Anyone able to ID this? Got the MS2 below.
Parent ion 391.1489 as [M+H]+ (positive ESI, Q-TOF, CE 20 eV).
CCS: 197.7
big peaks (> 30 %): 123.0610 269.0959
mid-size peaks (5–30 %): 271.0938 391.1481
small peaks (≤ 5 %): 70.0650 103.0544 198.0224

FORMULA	C20H23FN2O3S
SMILES	Cc1ccc(S(=O)(=O)N2CCCC2)cc1C(=O)NC(C)c1ccc(F)cc1
